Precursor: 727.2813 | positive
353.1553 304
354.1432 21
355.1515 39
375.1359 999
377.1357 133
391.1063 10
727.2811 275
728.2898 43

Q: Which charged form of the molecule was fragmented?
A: [2M+Na]+
Q: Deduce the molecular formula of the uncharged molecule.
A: C17H24N2O4S
Q: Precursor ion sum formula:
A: C34H48N4NaO8S2+
Q: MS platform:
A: Bruker timsTOF Pro 2
Q: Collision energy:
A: 20 eV
Q: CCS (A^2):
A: 254.8
